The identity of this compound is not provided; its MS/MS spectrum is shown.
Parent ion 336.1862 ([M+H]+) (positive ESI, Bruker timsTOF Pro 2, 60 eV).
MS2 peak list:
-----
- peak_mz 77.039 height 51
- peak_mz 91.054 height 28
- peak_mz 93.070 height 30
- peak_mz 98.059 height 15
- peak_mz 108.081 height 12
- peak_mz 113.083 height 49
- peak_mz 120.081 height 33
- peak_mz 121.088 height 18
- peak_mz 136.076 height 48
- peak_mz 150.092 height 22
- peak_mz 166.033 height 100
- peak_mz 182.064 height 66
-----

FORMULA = C16H25N5OS
SMILES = COc1c(C)cnc(CSc2nnc(N(C)C)n2C(C)C)c1C
